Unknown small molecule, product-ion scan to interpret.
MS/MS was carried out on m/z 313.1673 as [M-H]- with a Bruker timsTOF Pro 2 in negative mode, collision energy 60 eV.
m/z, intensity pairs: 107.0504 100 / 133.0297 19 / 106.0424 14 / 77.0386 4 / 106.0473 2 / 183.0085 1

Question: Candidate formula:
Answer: C17H22N4O2
Question: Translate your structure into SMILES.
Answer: Cn1cc(N2CCCC(NC(=O)Cc3ccccc3O)C2)cn1
